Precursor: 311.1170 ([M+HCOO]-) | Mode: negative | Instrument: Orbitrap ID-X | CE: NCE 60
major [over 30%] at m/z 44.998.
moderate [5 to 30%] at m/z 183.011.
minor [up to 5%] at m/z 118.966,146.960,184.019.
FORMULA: C14H19ClN2O
SMILES: O=C(NCCc1cccc(Cl)c1)NCC1CCC1
